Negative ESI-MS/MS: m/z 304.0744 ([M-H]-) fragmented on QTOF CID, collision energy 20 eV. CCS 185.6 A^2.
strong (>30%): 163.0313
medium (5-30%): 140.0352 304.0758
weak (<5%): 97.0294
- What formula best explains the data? C14H12FN3O4
- Precursor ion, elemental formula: C14H11FN3O4-
- What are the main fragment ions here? 163.0313 C8H4FN2O-, 140.0352 C6H6NO3-
- Report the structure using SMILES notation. O=C(NC1CC(C(=O)O)C1)c1noc(-c2cccc(F)c2)n1
